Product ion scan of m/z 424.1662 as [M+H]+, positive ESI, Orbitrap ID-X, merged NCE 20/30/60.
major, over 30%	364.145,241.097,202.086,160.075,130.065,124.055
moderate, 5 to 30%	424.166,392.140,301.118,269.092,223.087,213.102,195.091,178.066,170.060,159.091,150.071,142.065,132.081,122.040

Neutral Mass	423.1594
Precursor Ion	C23H23FN3O4+
Fragments	364.145 C21H19FN3O2+, 241.097 C14H13N2O2+, 202.086 C12H12NO2+, 170.060 C11H8NO+, 160.075 C10H10NO+, 159.091 C10H11N2+, 130.065 C9H8N+, 124.055 C7H7FN+
Diagnostic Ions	159.091 = tryptophan immonium; 130.065 = indolylmethyl (quinolinium)
Formula	C23H22FN3O4
Rdbe	14
Class	Hybrid peptides
Groups	ester; amide; lactam; methoxy; benzene ring; indole; aryl fluoride
Smiles	COC(=O)C(Cc1c[nH]c2ccccc12)NC(=O)C1CC(=O)N(c2ccccc2F)C1
Name	EiM08-09419
